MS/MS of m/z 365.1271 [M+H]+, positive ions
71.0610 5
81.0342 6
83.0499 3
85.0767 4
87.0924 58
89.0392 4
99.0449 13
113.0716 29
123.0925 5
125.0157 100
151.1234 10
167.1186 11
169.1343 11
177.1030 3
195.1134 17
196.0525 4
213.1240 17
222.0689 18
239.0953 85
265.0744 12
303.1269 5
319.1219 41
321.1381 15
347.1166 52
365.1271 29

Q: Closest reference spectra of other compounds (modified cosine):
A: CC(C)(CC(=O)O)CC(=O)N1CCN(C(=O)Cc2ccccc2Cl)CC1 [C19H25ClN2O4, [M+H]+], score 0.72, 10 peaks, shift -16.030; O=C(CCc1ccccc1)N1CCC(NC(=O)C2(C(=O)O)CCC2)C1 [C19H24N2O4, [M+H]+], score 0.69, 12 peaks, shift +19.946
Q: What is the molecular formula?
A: C18H21ClN2O4
Q: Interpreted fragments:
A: 239.0953 C12H16ClN2O+, 125.0157 C7H6Cl+, 87.0924 C4H11N2+
Q: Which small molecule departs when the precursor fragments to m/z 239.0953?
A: C6H6O3
Q: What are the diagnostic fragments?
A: 125.0157 = chlorobenzyl
Q: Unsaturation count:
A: 9
Q: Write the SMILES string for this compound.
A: O=C(Cc1cccc(Cl)c1)N1CCN(C(=O)C2(C(=O)O)CCC2)CC1
Q: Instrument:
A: Bruker timsTOF Pro 2
Q: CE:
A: stepped 20/40/60 eV
Q: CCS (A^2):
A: 184.5
